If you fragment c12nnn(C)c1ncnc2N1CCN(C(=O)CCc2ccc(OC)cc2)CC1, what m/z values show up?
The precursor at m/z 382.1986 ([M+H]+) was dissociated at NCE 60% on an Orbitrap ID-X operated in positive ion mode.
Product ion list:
121.0646 = 100 / 177.0883 = 36 / 149.0820 = 26 / 134.0585 = 20 / 70.0649 = 10 /
220.1307 = 7 / 122.0710 = 6 / 192.1244 = 2
